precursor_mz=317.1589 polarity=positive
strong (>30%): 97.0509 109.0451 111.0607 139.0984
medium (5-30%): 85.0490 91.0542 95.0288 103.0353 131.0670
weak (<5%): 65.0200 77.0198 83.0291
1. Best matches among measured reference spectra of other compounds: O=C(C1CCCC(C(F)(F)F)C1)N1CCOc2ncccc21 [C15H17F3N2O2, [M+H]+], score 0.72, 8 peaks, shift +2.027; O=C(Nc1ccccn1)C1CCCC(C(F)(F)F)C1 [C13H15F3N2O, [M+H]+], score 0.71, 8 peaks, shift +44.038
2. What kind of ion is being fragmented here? [M+H]+
3. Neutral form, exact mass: 316.1511
4. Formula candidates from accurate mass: C9H25FN6OS2 (+0.3 ppm), C14H19F3N4O (+1.7 ppm), C17H18F2N4 (+5.3 ppm), C12H25FO8 (-5.4 ppm), C9H20N10OS (-8.2 ppm); 38 CHNOPSFCl formulas within 10 ppm
5. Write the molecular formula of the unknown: C14H19F3N4O
6. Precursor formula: C14H20F3N4O+
7. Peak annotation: 139.0984 C6H11N4+; 131.0670 C7H9F2+; 111.0607 C7H8F+; 109.0451 C7H6F+; 97.0509 C3H5N4+
8. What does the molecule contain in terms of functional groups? amide, trifluoromethyl
9. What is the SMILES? CC1CN(C(=O)C2CCCC(C(F)(F)F)C2)c2ncnn2C1
10. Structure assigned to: 6-methyl-4-[3-(trifluoromethyl)cyclohexanecarbonyl]-4H,5H,6H,7H-[1,2,4]triazolo[1,5-a]pyrimidine
11. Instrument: Bruker timsTOF Pro 2
12. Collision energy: 60 eV
13. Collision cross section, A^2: 170.3
